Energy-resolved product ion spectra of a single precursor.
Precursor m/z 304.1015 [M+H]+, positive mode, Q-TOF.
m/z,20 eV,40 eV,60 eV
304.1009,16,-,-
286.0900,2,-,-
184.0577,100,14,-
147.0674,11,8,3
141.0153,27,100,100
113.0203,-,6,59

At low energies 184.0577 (C9H8F2NO+) dominates the spectrum; 141.0153 (C7H3F2O+) does so at high energies.
FRAGMENTS	184.0577 C9H8F2NO+, 141.0153 C7H3F2O+, 113.0203 C6H3F2+
FORMULA	C14H11F2N5O
SMILES	N#Cc1nccnc1NCCNC(=O)c1c(F)cccc1F
NAME	N-{2-[(3-cyanopyrazin-2-yl)amino]ethyl}-2,6-difluorobenzamide
